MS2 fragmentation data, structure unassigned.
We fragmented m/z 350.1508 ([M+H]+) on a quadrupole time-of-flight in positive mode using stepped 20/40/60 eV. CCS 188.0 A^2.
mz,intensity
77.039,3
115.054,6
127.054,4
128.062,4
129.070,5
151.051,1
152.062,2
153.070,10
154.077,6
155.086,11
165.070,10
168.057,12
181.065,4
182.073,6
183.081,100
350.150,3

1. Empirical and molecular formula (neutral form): C20H19N3O3
2. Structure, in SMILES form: C(NC(=O)c1c(C)c(C)n[nH]c1=O)c1cccc(Oc2ccccc2)c1
3. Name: 5,6-dimethyl-3-oxo-N-[(3-phenoxyphenyl)methyl]-2,3-dihydropyridazine-4-carboxamide
